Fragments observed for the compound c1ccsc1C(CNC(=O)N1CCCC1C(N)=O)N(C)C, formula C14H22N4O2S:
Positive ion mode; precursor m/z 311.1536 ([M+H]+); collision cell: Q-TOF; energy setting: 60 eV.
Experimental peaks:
intermediate (5-30%): 124.0227 [C6H6NS+], 113.0716 [C5H9N2O+], 126.0379 [C6H8NS+], 80.0506 [C5H6N+], 99.0276 [C5H7S+], 152.0169 [C7H6NOS+], 136.0222 [C7H6NS+], 137.0715 [C7H9N2O+], 109.0114 [C6H5S+] | dominant (30-100%): 70.0666 [C4H8N+], 97.0118 [C5H5S+], 134.0065 [C7H4NS+]
Collision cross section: 167.1
